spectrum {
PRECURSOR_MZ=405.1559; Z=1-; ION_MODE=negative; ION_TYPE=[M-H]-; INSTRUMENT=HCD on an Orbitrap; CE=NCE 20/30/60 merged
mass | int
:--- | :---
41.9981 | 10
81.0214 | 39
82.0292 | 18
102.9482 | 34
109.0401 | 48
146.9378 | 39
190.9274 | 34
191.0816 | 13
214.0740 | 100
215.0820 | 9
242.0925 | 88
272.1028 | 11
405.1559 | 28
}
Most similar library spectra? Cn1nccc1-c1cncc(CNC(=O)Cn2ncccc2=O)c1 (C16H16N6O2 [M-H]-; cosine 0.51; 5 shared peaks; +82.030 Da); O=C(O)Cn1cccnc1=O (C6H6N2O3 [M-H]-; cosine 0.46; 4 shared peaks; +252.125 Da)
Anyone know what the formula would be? C22H22N4O4
2D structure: COc1ccccc1CNC(=O)Cn1nc(C(=O)Nc2ccc(C)cc2)ccc1=O
